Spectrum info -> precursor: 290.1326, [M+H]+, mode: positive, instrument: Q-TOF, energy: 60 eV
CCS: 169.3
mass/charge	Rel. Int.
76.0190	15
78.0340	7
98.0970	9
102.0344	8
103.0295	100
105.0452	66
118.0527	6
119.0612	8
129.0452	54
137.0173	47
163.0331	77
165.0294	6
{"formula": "C15H19N3OS", "rdbe": "8", "name": "2-{[1-(azepan-1-yl)-1-oxopropan-2-yl]sulfanyl}pyridine-4-carbonitrile", "smiles": "CC(Sc1cc(C#N)ccn1)C(=O)N1CCCCCC1"}
